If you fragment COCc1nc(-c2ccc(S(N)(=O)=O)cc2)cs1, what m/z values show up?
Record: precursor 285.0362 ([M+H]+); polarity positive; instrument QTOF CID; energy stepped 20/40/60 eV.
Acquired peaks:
# High (>30%)
133.0110, 212.9915, 253.0103 [C10H9N2O2S2+]
# Mid (5-30%)
89.0391, 121.0110, 149.0062, 149.0298, 172.0221 [C10H6NS+], 173.0294, 196.9732
# Low (<5%)
285.0368 [C11H13N2O3S2+]
Ion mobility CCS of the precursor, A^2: 167.2
